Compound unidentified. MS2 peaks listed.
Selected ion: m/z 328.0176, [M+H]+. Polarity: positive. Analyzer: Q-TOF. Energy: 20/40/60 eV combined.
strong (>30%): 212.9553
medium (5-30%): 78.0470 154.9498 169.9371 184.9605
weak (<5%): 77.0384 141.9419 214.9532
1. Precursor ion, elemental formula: C13H15BrNO4+
2. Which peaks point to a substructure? 77.0384 = phenyl
3. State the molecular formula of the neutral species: C13H14BrNO4
4. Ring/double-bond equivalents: 7
5. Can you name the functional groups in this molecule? carboxylic acid, amide, methoxy, benzene ring, aryl bromide
6. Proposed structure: COc1ccc(Br)c(C(=O)N(CC(=O)O)C2CC2)c1
